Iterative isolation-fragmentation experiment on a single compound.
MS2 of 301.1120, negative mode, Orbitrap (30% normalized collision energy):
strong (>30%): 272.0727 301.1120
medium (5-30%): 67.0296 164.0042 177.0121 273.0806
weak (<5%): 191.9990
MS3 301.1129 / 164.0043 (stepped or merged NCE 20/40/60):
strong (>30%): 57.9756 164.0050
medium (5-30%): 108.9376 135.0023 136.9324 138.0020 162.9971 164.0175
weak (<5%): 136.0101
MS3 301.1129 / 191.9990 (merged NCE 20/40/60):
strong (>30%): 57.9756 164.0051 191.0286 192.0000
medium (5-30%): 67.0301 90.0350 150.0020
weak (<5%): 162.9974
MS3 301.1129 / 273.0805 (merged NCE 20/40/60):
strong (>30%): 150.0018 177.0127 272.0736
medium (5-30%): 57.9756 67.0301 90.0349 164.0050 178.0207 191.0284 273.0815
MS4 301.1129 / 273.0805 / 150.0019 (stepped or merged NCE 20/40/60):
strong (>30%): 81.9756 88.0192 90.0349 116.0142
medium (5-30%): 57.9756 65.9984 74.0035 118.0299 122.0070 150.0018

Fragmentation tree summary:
C15H17N4OS-, minus C8H13N2 gives C7H4N2OS-
C15H17N4OS-, minus C2H4 gives C13H13N4OS-, minus C6H9N3 gives C7H4NOS-
Which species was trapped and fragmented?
[M-H]-
Neutral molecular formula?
C15H18N4OS
Structural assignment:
CCOc1cccc2sc(NCCCn3ccnc3)nc12
